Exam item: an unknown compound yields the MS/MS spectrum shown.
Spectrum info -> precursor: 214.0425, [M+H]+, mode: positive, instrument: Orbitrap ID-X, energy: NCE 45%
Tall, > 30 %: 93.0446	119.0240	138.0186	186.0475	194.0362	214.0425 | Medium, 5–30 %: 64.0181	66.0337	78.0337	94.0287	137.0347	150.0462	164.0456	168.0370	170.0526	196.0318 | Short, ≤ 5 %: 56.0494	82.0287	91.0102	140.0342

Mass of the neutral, [M+H]+ basis: 214.0425 - 1.0073 = 213.0352 Da
6 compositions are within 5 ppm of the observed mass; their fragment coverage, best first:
C8H5F2N3O2 +1.1 ppm, 87%
C11H7N3S -4.0 ppm, 21%
C9H9FNO2P -1.3 ppm, 10%
The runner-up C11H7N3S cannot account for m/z 186.0475, which C8H5F2N3O2 explains as C7H6F2N3O+.
Going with C8H5F2N3O2 here - most fragments fit it, +1.1 ppm off, RDBE 7.
Interpreting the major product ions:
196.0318 C8H4F2N3O+, loss of water (H2O)
194.0362 C8H5FN3O2+, loss of hydrogen fluoride (FH)
186.0475 C7H6F2N3O+, loss of carbon monoxide (CO)
170.0526 C7H6F2N3+, loss of carbon dioxide (CO2)
168.0370 C7H4F2N3+, loss of formic acid (or H2O + CO) (CH2O2)
164.0456 C7H6N3O2+, loss of CF2
150.0462 C7H5FN3+, loss of CHFO2
We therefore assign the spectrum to O=C(O)c1ccc2nnc(C(F)F)n2c1, a compound of formula C8H5F2N3O2.
